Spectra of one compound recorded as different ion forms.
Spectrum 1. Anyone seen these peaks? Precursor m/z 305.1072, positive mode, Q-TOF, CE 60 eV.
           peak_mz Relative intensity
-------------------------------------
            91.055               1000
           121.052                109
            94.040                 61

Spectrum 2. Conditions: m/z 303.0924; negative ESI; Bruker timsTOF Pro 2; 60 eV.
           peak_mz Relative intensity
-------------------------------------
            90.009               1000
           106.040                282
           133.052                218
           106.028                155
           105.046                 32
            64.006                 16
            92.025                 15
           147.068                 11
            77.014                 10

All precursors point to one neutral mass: 304.0999 from 305.1072 as [M+H]+, 304.0997 from 303.0924 as [M-H]-.
Formula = C14H16N4O2S
Fragments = from the [M+H]+ precursor, 94.040 C4H4N3+; 91.055 C7H7+
Smiles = CC(C)n1cc(C#N)c(NS(=O)(=O)Cc2ccccc2)n1
